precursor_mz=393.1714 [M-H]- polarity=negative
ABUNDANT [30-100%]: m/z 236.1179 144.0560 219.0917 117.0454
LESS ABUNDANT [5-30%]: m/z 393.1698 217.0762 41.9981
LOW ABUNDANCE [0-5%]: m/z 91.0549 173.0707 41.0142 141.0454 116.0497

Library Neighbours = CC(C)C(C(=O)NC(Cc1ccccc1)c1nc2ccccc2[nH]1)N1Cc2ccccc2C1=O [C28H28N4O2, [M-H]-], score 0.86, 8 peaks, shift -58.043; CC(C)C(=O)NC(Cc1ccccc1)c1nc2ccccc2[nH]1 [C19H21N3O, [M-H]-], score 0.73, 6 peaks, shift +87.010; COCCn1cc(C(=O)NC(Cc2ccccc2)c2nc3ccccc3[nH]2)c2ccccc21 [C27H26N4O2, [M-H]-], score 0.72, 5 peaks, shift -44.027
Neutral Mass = 394.1794
Candidate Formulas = C25H22N4O (-1.7 ppm), C16H30N2O7S (+3.3 ppm), C16H31ClN4O3S (-4.7 ppm); 48 CHNOPSFCl formulas within 5 ppm
Formula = C25H22N4O
Precursor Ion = C25H21N4O-
Fragments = 236.1179 C15H14N3-; 219.0917 C15H11N2-; 144.0560 C8H6N3-
Smiles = O=C(Cn1ccc2ccccc21)NC(Cc1ccccc1)c1nc2ccccc2[nH]1
Instrument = Orbitrap ID-X, MSn scans merged into one pseudo-MS2
Collision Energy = stepped or merged NCE 20/30/40/60
